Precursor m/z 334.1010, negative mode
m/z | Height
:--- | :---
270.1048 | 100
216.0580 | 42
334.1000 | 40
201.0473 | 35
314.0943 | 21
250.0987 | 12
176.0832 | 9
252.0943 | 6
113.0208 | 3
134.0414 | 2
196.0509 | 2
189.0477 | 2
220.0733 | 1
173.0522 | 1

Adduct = [M-H]-
Formula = C16H15F2N3O3
Precursor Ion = C16H14F2N3O3-
Fragments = 314.0943 C16H13FN3O3-, 270.1048 C15H13FN3O-, 216.0580 C11H7FN3O-
Smiles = O=C(O)c1cn[nH]c1C1CCCCN1C(=O)c1cccc(F)c1F
Instrument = Bruker timsTOF Pro 2
Collision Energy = 20 eV
Ccs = 169.2
